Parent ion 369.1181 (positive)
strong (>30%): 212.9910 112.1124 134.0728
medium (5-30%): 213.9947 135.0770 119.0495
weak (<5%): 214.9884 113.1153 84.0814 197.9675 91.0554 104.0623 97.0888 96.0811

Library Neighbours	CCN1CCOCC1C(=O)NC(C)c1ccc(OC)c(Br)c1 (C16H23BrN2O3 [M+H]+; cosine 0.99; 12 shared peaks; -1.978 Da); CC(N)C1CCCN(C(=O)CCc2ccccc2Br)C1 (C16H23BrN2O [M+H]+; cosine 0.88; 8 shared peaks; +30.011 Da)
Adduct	[M+H]+
Formula	C17H25BrN2O2
Fragments	212.9910 C9H10BrO+, 134.0728 C9H10O+, 112.1124 C7H14N+
Diagnostic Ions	91.0554 = benzyl/tropylium, 84.0814 = tetrahydropyridinium (piperidine type)
Name	N-[1-(3-bromo-4-methoxyphenyl)ethyl]-3,3-dimethylpiperidine-2-carboxamide
Smiles	COc1ccc(C(C)NC(=O)C2NCCCC2(C)C)cc1Br
Instrument	Bruker timsTOF Pro 2
Collision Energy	40 eV
Ccs	189.1
